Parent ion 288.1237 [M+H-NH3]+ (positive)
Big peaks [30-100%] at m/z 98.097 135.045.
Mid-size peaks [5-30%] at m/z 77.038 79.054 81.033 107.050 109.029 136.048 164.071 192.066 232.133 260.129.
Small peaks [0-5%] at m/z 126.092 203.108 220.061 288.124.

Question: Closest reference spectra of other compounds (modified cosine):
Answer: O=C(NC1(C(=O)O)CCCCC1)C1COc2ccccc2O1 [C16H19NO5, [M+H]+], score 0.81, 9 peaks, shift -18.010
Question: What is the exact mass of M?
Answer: 304.1423
Question: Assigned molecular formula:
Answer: C16H20N2O4
Question: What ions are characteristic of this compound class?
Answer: 77.038 = phenyl
Question: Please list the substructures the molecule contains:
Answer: amide, benzene ring
Question: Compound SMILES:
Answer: NC(=O)CN(C(=O)C1COc2ccccc2O1)C1CCCC1
Question: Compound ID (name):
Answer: 2-[N-cyclopentyl-1-(2,3-dihydro-1,4-benzodioxin-2-yl)formamido]acetamide
Question: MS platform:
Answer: Bruker timsTOF Pro 2
Question: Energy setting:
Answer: stepped 20/40/60 eV
Question: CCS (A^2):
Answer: 161.1
